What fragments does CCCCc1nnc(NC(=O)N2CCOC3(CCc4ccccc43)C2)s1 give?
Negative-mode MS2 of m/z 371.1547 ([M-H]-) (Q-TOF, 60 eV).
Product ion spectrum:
158.097:1.00 [C11H12N-]
256.110:0.64
131.050:0.47 [C9H7O-]
124.051:0.22
103.056:0.17 [C8H7-]
115.055:0.12 [C9H7-]
188.108:0.11 [C12H14NO-]
156.081:0.08
129.070:0.06 [C10H9-]
141.071:0.05
186.092:0.05 [C12H12NO-]
82.030:0.04 [C4H4NO-]
170.096:0.03
140.051:0.03 [C10H6N-]
